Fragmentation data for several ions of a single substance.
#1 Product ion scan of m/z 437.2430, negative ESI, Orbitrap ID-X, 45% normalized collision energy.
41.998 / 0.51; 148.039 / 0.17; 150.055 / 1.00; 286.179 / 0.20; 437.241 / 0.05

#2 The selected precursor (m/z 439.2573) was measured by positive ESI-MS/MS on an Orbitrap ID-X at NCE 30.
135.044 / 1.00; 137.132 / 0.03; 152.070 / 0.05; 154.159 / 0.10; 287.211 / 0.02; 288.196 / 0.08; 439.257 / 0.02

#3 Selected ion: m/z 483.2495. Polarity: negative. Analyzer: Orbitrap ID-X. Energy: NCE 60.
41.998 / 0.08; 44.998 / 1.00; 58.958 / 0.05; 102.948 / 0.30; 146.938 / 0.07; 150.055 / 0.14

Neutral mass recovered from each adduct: 438.2503 from 437.2430 as [M-H]-; 438.2500 from 439.2573 as [M+H]+; 438.2513 from 483.2495 as [M+HCOO]-.
{"formula": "C26H34N2O4", "fragments": "from the [M+H]+ precursor, 288.196 C18H26NO2+; 154.159 C10H20N+; 152.070 C8H10NO2+; 135.044 C8H7O2+", "smiles": "COc1ccc(C(=O)NCC2(C)CC(NC(=O)c3ccc(OC)cc3)CC(C)(C)C2)cc1"}
